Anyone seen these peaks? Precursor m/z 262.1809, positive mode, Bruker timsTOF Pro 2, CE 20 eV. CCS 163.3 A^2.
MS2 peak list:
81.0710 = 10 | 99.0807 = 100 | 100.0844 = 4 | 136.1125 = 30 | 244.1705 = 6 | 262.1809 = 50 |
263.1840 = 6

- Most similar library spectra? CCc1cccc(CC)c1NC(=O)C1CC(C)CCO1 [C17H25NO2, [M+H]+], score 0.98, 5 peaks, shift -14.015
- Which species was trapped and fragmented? [M+H]+
- Candidate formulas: C9H23N7S (+0.2 ppm), C13H24FNO3 (-1.5 ppm), C16H23NO2 (+2.9 ppm), C11H24ClN5 (+6.1 ppm), C9H20FN7O (+8.8 ppm)
- Formula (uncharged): C16H23NO2
- Which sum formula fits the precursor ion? C16H24NO2+
- Annotated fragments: 136.1125 C9H14N+, 99.0807 C6H11O+, 81.0710 C6H9+
- Determine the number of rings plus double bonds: 6
- In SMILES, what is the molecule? Cc1cc(C)c(NC(=O)C2CC(C)CCO2)c(C)c1
- What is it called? (2S,4S)-4-methyl-N-(2,4,6-trimethylphenyl)oxane-2-carboxamide
